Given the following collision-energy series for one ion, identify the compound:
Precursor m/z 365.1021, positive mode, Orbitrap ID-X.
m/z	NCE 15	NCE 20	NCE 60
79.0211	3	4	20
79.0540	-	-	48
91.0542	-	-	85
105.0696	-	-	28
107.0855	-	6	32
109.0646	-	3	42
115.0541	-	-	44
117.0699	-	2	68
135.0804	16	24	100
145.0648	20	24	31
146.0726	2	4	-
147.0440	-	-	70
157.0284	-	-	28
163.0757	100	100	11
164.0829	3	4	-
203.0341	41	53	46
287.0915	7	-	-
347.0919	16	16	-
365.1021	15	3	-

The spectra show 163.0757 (C10H11O2+) as the strongest signal at low energy, with 135.0804 (C9H11O+) taking its place at high energy.
{"adduct": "[M+H-H2O]+", "formula": "C21H18O7", "smiles": "CC1=CC(CC2(C)OC2COc2c3occc3cc3ccc(=O)oc23)OC1=O", "name": "2',3'-Epoxyindicolactone"}
